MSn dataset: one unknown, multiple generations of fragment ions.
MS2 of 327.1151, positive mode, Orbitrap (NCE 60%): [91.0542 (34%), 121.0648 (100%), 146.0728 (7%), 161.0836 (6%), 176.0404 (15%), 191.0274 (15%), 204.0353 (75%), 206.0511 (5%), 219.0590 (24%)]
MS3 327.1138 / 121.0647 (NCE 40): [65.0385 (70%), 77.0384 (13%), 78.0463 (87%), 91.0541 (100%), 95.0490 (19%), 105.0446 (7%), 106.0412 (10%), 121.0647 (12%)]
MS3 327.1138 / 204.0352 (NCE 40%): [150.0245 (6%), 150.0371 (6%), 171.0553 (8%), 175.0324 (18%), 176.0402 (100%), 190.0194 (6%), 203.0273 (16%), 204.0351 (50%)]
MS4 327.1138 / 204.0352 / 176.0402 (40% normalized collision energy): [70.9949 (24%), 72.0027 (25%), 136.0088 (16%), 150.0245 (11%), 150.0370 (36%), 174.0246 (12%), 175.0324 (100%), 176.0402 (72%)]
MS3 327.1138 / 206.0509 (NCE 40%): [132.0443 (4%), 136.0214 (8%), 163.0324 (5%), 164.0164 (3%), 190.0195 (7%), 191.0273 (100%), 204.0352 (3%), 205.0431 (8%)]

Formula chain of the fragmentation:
C18H19N2O2S+, minus C10H10N2OS gives C8H9O+
C18H19N2O2S+, minus C8H11O gives C10H8N2OS+, minus CO gives C9H8N2S+
C18H19N2O2S+, minus C8H9O gives C10H10N2OS+
ADDUCT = [M+H]+
FORMULA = C18H18N2O2S
SMILES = COc1ccc(Nc2nc(Cc3cccc(OC)c3)cs2)cc1
